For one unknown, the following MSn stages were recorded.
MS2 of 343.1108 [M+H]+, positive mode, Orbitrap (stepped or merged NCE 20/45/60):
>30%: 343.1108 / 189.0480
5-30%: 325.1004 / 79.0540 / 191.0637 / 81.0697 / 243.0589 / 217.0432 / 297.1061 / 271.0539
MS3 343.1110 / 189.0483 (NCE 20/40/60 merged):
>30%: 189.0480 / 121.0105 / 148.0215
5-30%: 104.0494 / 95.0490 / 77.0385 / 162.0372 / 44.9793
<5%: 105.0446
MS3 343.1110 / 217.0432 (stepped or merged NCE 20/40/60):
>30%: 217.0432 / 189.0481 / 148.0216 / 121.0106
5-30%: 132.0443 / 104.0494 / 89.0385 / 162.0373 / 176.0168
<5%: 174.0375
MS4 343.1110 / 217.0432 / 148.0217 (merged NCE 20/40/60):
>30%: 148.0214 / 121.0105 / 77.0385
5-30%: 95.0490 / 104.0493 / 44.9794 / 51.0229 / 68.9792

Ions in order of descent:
C18H19N2O3S+, minus C8H10O3 gives C10H9N2S+
C18H19N2O3S+, minus C7H10O2 gives C11H9N2OS+
Formula:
C18H18N2O3S
In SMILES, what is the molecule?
Cc1nc(-c2ccc(NC(=O)C3CC=CCC3C(=O)O)cc2)cs1
